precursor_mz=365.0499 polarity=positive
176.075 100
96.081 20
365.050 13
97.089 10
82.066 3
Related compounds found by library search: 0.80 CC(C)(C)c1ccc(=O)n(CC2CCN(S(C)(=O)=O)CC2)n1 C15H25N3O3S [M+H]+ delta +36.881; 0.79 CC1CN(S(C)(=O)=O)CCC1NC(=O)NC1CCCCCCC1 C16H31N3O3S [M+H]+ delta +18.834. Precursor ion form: [M+H]+. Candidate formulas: C11H12ClF2N6O2P (+2.8 ppm), C14H18Cl2N2O3S (+3.0 ppm), C15H16ClF2O4P (-4.5 ppm), C15H10ClF5N2O (+6.7 ppm), C17H10F2O7 (+8.7 ppm); 165 CHNOPSFCl formulas within 10 ppm. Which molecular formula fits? C14H18Cl2N2O3S. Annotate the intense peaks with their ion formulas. 176.075 C7H14NO2S+; 97.089 C6H11N+; 96.081 C6H10N+. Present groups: amide, sulfone, tertiary amine, benzene ring, pyrrolidine, aryl chloride. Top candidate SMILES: CS(=O)(=O)CCN1CCCC1C(=O)Nc1cc(Cl)cc(Cl)c1. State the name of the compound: N-(3,5-dichlorophenyl)-1-(2-methanesulfonylethyl)pyrrolidine-2-carboxamide. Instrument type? Bruker timsTOF Pro 2. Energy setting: 20/40/60 eV combined. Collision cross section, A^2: 187.1.
